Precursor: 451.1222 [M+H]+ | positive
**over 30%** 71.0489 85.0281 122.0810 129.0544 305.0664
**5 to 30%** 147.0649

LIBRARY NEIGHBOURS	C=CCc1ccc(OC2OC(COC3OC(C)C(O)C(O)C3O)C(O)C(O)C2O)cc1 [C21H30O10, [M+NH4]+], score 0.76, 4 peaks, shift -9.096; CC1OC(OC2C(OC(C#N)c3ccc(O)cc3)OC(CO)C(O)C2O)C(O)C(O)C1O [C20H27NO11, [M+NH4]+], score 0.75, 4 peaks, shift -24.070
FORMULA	C21H22O11
CLASS	Flavonoid glycosides
NAME	Astilbin
SMILES	CC1OC(OC2C(=O)c3c(O)cc(O)cc3OC2c2ccc(O)c(O)c2)C(O)C(O)C1O
INSTRUMENT	Orbitrap ID-X
COLLISION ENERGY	NCE 15%
